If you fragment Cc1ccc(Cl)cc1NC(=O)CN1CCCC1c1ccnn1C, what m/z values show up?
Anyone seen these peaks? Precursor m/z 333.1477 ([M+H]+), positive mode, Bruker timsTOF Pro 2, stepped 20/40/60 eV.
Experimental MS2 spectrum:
82.066: 13 (C5H8N+), 95.062: 30 (C5H7N2+), 123.092: 16 (C7H11N2+), 135.093: 100,
154.043: 27 (C8H9ClN+), 164.119: 60 (C9H14N3+), 251.095: 80 (C13H16ClN2O+), 333.149: 75 (C17H22ClN4O+)
